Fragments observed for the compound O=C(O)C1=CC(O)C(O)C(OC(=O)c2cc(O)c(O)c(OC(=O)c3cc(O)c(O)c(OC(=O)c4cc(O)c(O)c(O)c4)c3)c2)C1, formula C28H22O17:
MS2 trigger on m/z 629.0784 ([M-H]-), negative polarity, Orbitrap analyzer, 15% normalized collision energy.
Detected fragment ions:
[477.0650]=100|[325.0543]=57
